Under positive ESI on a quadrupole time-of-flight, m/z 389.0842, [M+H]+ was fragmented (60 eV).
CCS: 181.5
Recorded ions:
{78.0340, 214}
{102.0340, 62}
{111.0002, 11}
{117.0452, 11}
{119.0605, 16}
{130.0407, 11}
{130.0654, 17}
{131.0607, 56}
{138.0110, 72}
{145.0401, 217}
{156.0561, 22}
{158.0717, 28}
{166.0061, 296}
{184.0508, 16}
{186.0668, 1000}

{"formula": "C18H17ClN4O2S", "groups": "amide, benzene ring, pyridine, pyrazole, aryl chloride", "smiles": "Cc1c(C(=O)Nc2ccc(Cl)c(CS(C)=O)c2)cnn1-c1ccccn1"}
